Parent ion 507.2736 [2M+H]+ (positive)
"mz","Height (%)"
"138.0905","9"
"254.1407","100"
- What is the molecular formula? C14H15N5
- Which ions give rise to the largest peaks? 254.1407 C14H16N5+; 138.0905 C6H10N4+
- Structure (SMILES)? N#Cc1cccc(CNc2nnc3n2CCCC3)c1
- What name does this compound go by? 3-[({5H,6H,7H,8H-[1,2,4]triazolo[4,3-a]pyridin-3-yl}amino)methyl]benzonitrile
- Instrument: Bruker timsTOF Pro 2
- Which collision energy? stepped 20/40/60 eV
- Collision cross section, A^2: 207.8
